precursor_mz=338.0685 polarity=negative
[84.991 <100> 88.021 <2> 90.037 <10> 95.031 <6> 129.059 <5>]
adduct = [M-H]-
neutral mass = 339.0752
formula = C13H16F3NO4S
precursor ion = C13H15F3NO4S-
smiles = CC(NS(=O)(=O)c1cccc(OC(F)(F)F)c1)C1CCCO1
instrument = Bruker timsTOF Pro 2
collision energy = 60 eV
ccs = 168.9
